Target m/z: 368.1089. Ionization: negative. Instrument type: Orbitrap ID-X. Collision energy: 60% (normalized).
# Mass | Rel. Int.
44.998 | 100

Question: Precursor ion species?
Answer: [M+HCOO]-
Question: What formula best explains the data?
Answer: C13H12F3N7
Question: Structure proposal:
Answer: FC(F)(F)c1nnc2ccc(N3CC(Cn4ccnc4)C3)nn12
